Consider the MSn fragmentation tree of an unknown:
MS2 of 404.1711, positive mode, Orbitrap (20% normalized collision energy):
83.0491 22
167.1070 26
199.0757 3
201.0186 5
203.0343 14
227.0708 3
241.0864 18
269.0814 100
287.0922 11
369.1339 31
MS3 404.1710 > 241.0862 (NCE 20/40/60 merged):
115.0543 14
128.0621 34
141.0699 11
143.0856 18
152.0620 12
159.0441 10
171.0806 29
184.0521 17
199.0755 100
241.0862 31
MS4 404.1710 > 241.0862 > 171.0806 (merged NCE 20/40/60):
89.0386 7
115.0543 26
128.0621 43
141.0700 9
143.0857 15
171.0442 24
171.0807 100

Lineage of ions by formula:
C21H26NO7+ -(C6H13NO4)-> C15H13O3+
{"adduct": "[M+NH4]+", "formula": "C21H22O7", "smiles": "CC=C(C)C(=O)OC(COc1c2occc2cc2ccc(=O)oc12)C(C)(C)O", "name": "Tomasin"}
